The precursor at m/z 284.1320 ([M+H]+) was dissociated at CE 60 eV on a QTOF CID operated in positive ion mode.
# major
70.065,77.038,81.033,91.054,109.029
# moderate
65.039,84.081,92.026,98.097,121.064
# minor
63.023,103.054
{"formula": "C14H21NO3S", "smiles": "CCOc1ccc(S(=O)(=O)N2CCCCCC2)cc1", "name": "1-(4-ethoxybenzenesulfonyl)azepane"}
